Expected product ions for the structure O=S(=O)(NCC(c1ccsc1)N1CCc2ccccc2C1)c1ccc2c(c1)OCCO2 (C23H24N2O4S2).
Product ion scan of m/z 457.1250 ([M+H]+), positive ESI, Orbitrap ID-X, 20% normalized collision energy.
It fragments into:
+++ (30-100%)	125.029 [C6H7NS+] / 134.096 [C9H12N+] / 199.006 [C8H7O4S+] / 324.036 [C14H14NO4S2+] / 457.125 [C23H25N2O4S2+]
++ (5-30%)	140.016 [C6H6NOS+] / 183.011 [C8H7O3S+]
+ (0-5%)	132.081 [C9H10N+]
